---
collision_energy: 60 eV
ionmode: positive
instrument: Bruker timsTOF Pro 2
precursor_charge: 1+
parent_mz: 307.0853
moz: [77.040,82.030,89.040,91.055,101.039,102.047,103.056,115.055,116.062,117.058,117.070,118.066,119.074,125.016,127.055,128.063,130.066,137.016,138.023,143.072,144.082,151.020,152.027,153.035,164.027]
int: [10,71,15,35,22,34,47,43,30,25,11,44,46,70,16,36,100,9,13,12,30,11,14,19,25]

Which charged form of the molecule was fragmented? [M+H]+. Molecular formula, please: C15H15ClN2O3. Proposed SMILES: o1ccc(CC(=O)N2CCOC(c3cccc(Cl)c3)C2)n1. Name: 1-[2-(3-chlorophenyl)morpholin-4-yl]-2-(1,2-oxazol-3-yl)ethan-1-one.
